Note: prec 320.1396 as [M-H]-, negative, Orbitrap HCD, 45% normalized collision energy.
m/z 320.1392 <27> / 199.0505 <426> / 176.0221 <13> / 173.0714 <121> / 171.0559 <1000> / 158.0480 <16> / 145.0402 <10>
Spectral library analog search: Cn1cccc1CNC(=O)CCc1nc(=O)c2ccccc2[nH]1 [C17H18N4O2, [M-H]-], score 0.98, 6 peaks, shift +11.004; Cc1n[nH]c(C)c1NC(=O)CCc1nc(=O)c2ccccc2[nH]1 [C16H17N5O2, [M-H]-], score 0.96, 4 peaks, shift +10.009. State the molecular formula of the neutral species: C19H19N3O2. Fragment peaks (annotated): 199.0505 C11H7N2O2-; 173.0714 C10H9N2O-; 171.0559 C10H7N2O-. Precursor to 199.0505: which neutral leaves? C8H11N. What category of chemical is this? Benzodiazines. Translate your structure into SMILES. CC(NC(=O)CCc1nc2ccccc2c(=O)[nH]1)c1ccccc1.
